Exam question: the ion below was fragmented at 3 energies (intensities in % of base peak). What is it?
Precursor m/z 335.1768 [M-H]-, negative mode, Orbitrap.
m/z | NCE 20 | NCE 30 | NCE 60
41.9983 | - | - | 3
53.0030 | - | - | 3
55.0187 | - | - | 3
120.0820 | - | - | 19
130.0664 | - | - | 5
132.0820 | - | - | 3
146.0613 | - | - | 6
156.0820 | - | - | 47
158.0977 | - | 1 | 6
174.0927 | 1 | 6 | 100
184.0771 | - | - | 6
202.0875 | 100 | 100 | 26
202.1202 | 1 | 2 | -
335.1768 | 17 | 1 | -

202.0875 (C12H12NO2-) is most intense at low collision energy but is overtaken by 174.0927 (C11H12NO-) at high collision energy.
Fragmentation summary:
202.0875 C12H12NO2-, 174.0927 C11H12NO-, 156.0820 C11H10N-, 120.0820 C8H10N-
Neutral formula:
C21H24N2O2
What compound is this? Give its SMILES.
Cc1ccc(NC(=O)C2CC(=O)N(c3ccc(C)cc3C)C2)c(C)c1
